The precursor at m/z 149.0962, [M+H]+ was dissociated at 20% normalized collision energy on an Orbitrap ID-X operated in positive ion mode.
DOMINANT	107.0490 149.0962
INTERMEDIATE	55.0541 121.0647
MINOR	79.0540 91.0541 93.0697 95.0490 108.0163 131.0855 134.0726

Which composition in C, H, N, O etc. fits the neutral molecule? C10H12O
Give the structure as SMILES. CC(C)c1cccc(=O)cc1
Chemical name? Nezukone
What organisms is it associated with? Etlingera elatior, Alpinia zerumbet
